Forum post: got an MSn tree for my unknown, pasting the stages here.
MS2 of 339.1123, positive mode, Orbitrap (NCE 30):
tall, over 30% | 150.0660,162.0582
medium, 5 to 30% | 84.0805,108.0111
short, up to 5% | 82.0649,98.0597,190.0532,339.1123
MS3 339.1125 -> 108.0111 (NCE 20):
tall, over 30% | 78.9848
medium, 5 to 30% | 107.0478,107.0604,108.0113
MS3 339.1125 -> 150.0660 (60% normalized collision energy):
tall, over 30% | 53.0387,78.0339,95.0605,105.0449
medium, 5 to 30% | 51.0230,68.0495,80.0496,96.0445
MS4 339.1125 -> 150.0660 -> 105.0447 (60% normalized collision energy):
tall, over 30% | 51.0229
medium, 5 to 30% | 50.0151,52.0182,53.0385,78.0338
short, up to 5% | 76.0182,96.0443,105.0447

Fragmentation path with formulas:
C14H19N4O4S+ -(C12H13N3O2)-> C2H6NO2S+
C14H19N4O4S+ -(C7H11NO3S)-> C7H8N3O+ -(CH3NO)-> C6H5N2+
Q: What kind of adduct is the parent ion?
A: [M+H]+
Q: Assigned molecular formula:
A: C14H18N4O4S
Q: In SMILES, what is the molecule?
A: c1(-c2noc(C3CCN(S(C)(=O)=O)CC3)n2)ccc(C)[nH]c1=O
